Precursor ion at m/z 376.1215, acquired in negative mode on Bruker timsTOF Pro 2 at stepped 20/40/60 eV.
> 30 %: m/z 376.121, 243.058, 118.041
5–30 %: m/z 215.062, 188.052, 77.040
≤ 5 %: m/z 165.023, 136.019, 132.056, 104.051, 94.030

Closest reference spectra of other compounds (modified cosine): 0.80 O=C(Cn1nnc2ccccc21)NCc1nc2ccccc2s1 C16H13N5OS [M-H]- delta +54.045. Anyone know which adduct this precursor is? [M-H]-. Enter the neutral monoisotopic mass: 377.1288. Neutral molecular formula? C20H16FN5O2. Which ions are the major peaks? 243.058 C13H8FN2O2-, 215.062 C12H8FN2O-, 188.052 C11H7FNO-, 118.041 C6H4N3-, 77.040 C6H5-. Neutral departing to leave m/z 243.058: C7H7N3. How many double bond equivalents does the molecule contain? 15. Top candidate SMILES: O=C(Cn1nnc2ccccc21)NCc1ccc(Oc2cccnc2)c(F)c1.
